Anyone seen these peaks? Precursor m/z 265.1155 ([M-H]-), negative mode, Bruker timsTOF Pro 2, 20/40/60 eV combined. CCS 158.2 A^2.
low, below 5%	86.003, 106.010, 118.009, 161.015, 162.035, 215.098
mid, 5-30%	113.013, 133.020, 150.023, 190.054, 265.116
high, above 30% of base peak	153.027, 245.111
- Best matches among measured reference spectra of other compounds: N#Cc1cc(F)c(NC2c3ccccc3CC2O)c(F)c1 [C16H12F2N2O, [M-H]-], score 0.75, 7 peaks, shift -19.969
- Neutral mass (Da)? 266.1231
- Elemental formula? C14H16F2N2O
- Main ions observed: 245.111 C14H14FN2O-, 190.054 C10H7FN2O-, 153.027 C7H3F2N2-, 133.020 C7H2FN2-, 113.013 C7HN2-
- Mass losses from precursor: FH (hydrogen fluoride) to 245.111
- Assigned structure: C1CCC(C)(CO)C1Nc1c(F)cc(C#N)cc1F
